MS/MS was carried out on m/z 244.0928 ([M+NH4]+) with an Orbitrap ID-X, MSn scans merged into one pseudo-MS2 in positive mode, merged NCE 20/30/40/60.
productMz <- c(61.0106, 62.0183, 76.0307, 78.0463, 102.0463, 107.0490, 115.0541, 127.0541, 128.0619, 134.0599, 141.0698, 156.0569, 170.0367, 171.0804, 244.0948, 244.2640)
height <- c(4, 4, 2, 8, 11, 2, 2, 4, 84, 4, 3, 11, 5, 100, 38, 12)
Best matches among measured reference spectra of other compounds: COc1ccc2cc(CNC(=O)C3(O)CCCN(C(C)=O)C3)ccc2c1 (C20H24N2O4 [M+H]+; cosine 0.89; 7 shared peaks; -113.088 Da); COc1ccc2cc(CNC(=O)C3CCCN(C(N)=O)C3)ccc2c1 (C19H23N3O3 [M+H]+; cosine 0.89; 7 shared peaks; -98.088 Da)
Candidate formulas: C9H10N2O5 (0.0 ppm), C5H6F4N6 (-0.1 ppm), C7H12F2N2O2S (+1.0 ppm), C8H16FO2PS (-1.3 ppm), C9H16ClFOS (-2.1 ppm); 8 CHNOPSFCl formulas within 5 ppm
Molecular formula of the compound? C9H10N2O5
In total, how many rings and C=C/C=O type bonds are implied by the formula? 6
Substructures: alcohol, pyrimidine
Suggested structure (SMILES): O=c1ccn2c(n1)OC1C(O)C(CO)OC12
